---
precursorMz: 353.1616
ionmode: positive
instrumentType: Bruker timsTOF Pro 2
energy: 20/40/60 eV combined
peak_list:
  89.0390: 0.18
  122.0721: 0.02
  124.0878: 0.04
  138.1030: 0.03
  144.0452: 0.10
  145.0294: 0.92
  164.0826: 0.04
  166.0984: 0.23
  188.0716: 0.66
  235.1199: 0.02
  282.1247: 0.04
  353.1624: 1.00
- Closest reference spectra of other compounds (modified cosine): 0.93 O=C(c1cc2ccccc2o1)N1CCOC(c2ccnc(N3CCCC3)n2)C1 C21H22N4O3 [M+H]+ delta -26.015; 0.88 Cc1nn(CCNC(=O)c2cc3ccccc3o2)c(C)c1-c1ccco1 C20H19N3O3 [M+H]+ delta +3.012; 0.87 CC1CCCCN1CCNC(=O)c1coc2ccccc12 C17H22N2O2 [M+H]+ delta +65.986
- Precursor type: [M+H]+
- Formula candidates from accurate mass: C12H20N10OS (+0.3 ppm), C19H20N4O3 (+2.2 ppm), C17H30Cl2O3 (-8.2 ppm); 57 CHNOPSFCl formulas within 10 ppm
- So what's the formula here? C19H20N4O3
- SMILES: CN(C)c1nccc(C2CN(C(=O)c3cc4ccccc4o3)CCO2)n1
- State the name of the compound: 4-[4-(1-benzofuran-2-carbonyl)morpholin-2-yl]-N,N-dimethylpyrimidin-2-amine
